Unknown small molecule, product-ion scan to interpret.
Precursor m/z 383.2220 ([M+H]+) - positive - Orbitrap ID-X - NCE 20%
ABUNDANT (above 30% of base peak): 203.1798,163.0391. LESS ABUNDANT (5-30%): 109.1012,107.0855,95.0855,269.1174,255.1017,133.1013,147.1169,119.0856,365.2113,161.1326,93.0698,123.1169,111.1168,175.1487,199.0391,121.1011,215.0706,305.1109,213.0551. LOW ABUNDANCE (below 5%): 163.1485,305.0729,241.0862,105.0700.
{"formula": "C24H30O4", "class": "Phenylpropanoids and polyketides > Coumarins and derivatives", "np_class": "Shikimates and Phenylpropanoids > Coumarins", "smiles": "CC1=CCC2C(C)(C)C(O)CCC2(C)C1COc1ccc2ccc(=O)oc2c1", "name": "(3'alpha,5'alpha,9'xi,10'beta)-O-(3-Hydroxy-7-drimen-11-yl)umbelliferone"}
